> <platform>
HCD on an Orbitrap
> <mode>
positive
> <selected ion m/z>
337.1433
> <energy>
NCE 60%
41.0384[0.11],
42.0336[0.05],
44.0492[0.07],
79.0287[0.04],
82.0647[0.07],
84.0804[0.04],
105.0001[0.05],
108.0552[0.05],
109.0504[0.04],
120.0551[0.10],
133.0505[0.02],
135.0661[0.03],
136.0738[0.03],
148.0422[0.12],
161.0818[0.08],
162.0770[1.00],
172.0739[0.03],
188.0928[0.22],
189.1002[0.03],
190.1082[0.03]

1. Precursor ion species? [M+H]+
2. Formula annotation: C14H20N6O2S
3. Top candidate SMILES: N(C)(CC1CN(c2cc(C)nc3ncnn23)C1)S(=O)(=O)C1CC1
